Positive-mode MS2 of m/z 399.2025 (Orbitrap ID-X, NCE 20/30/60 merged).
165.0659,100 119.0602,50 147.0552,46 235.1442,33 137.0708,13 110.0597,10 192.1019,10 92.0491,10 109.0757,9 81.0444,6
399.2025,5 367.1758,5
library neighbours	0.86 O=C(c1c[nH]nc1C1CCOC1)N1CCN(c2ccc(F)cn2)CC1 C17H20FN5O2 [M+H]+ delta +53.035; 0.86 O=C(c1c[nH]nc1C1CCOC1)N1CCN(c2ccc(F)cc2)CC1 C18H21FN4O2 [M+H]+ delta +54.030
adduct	[M+H]+
candidate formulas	C21H26N4O4 (-0.5 ppm), C11H24F2N10O4 (+0.5 ppm), C16H26F4N4O3 (+2.8 ppm), C20H29F2N2O2P (+4.4 ppm); 43 CHNOPSFCl formulas within 5 ppm
formula	C21H26N4O4
smiles	COC(=O)c1ccc(N2CCN(C(=O)c3cn[nH]c3C3CCCO3)C(C)C2)cc1
